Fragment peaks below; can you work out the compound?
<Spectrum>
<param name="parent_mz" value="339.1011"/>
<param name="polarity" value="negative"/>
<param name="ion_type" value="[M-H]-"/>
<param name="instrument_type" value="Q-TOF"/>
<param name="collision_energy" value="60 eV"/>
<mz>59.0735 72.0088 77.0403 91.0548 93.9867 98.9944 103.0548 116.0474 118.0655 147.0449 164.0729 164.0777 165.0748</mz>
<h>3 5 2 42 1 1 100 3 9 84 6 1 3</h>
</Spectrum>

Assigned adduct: [M-H]-. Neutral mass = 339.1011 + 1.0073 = 340.1084 Da.
Mass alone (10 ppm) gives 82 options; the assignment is C15H20N2O5S, error -2.7 ppm, RDBE 7.
Here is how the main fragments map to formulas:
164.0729 C9H10NO2-, loss of C6H9NO3S
147.0449 C9H7O2-, loss of C6H12N2O3S
118.0655 C8H8N-, loss of C7H11NO5S
103.0548 C8H7-, loss of C7H12N2O5S
91.0548 C7H7-, loss of C8H12N2O5S
72.0088 C2H2NO2-, loss of C13H17NO3S
Explained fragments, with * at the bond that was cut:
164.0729 *NC(Cc1ccccc1)C(=O)O
147.0449 *C(Cc1ccccc1)C(=O)O
118.0655 *NC(*)Cc1ccccc1
103.0548 *C(*)Cc1ccccc1
What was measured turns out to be CN(C(=O)NC(Cc1ccccc1)C(=O)O)C1CCS(=O)(=O)C1, i.e. C15H20N2O5S.
